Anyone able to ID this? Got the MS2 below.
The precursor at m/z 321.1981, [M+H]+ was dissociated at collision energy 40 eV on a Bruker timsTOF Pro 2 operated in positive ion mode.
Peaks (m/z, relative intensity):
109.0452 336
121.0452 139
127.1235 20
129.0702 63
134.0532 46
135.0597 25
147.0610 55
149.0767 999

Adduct [M+H]+ -> M = 321.1981 - 1.0073 = 320.1908 Da
The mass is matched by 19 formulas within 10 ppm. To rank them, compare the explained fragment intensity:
C18H25FN2O2 +2.6 ppm, 99%
C11H22F2N8O +7.4 ppm, 24%
C13H23F3N6 -8.8 ppm, 24%
C11H25FN8S +0.4 ppm, 21%
C8H23F3N8O2 +3.8 ppm, 7%
Fragments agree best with C18H25FN2O2, which has 7 rings plus double bonds and a +2.6 ppm error.
My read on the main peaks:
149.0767 C10H10F+, loss of C8H16N2O2
147.0610 C10H8F+, loss of C8H18N2O2
129.0702 C10H9+, loss of C8H17FN2O2
121.0452 C8H6F+, loss of C10H20N2O2
109.0452 C7H6F+, loss of C11H20N2O2; fluorobenzyl
Product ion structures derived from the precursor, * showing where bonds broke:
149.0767 *C1(c2cccc(F)c2)CCC1
147.0610 *C1(c2cccc(F)c2)CCC1
129.0702 *c1cccc(C2(*)CCC2)c1
Verdict: CC(O)CN1CCN(C(=O)C2(c3cccc(F)c3)CCC2)CC1 (formula C18H25FN2O2).
